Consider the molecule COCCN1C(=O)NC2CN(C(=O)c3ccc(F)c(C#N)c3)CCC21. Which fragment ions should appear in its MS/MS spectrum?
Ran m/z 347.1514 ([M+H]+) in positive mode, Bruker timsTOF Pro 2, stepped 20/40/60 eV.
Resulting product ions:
84.0813:22[C5H10N+] 97.0400:22[C4H5N2O+] 100.0184:41[C7H2N+] 120.0247:176[C7H3FN+] 125.0714:66[C6H9N2O+] 148.0209:999[C8H3FNO+] 151.0868:21[C8H11N2O+] 229.0777:57[C13H10FN2O+] 315.1259:836[C16H16FN4O2+] 347.1519:322[C17H20FN4O3+]
